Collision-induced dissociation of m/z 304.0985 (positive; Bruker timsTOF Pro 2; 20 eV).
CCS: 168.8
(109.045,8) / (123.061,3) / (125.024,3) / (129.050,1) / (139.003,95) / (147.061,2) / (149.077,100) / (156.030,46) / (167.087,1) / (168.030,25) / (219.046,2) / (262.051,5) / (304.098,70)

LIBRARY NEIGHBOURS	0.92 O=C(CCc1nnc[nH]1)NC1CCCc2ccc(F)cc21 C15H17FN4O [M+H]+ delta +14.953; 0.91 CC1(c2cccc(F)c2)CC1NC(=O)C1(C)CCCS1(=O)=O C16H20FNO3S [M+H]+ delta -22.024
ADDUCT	[M+H]+
CANDIDATE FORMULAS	C16H14FNO4 (+1.8 ppm), C9H11F6N5 (-2.1 ppm), C10H18N5O2PS (-2.2 ppm), C7H19FN5O3PS (-5.9 ppm), C17H15F2NS (+6.3 ppm); 52 CHNOPSFCl formulas within 10 ppm
FORMULA	C16H14FNO4
FRAGMENTS	156.030 C6H6NO4+; 149.077 C10H10F+; 139.003 C6H3O4+
DIAGNOSTIC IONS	109.045 = fluorobenzyl
SMILES	O=C(O)c1coc(C(=O)NCC2(c3ccccc3F)CC2)c1
